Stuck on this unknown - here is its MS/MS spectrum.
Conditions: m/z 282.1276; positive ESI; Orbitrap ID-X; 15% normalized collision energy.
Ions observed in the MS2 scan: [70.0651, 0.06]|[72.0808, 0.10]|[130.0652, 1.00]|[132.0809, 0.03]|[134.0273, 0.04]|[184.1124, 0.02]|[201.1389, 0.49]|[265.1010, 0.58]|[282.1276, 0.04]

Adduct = [M+H]+
Formula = C13H19N3O2S
Smiles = NC1c2ccccc2CC1NS(=O)(=O)N1CCCC1
